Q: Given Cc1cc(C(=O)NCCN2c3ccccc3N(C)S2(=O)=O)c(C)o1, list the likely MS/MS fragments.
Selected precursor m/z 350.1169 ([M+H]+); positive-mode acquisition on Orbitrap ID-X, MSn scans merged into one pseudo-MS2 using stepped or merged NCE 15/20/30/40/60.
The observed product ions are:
strong (>30%): 43.0178 [C2H3O+] 123.0437 [C7H7O2+]
medium (5-30%): 53.0385 [C4H5+] 81.0333 [C5H5O+] 131.0602 [C8H7N2+] 147.0915 [C9H11N2+] 350.1164 [C16H20N3O4S+]
weak (<5%): 95.0489 [C6H7O+] 97.0644 [C6H9O+] 106.0650 [C7H8N+] 132.0681 [C8H8N2+] 146.0837 [C9H10N2+] 166.0861 [C9H12NO2+] 174.1025 [C10H12N3+]
